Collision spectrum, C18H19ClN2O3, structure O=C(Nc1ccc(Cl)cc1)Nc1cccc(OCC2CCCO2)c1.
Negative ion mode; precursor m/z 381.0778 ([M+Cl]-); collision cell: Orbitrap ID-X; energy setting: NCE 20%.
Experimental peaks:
126.011 : 100
192.103 : 10 "C11H14NO2-"
345.101 : 95 "C18H18ClN2O3-"
381.078 : 10
